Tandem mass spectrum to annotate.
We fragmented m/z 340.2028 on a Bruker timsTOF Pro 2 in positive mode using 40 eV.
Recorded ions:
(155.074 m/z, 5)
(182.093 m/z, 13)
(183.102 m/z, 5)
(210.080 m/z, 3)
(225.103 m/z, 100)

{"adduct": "[M+H]+", "formula": "C20H25N3O2", "smiles": "CC(NC(=O)N(C)CC1(CO)CC1)c1ccc(-c2ccncc2)cc1"}
